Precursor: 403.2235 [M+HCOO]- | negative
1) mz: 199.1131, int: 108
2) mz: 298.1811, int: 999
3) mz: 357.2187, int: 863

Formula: C21H30N2O3
How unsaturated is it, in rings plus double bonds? 8
Compound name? 2-{3-hydroxy-1-[1-(2-methylphenyl)cyclohexanecarbonyl]piperidin-3-yl}acetamide
Elucidated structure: Cc1ccccc1C1(C(=O)N2CCCC(O)(CC(N)=O)C2)CCCCC1
Instrument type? Bruker timsTOF Pro 2
Collision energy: 20 eV
Collision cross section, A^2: 192.1
